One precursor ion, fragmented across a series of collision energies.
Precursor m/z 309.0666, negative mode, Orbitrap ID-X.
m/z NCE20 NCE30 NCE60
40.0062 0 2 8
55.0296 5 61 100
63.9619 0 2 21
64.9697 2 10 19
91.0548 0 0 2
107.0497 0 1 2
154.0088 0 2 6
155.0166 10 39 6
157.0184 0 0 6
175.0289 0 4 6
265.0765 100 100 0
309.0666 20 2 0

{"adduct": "[M-H]-", "fragments": "265.0765 C11H13N4O2S-, 155.0166 C7H7O2S-, 64.9697 HO2S-, 63.9619 O2S-", "formula": "C12H14N4O4S", "name": "2-methyl-4-{[(4-methyl-4H-1,2,4-triazol-3-yl)methyl]sulfamoyl}benzoic acid", "smiles": "Cc1cc(S(=O)(=O)NCc2nncn2C)ccc1C(=O)O"}
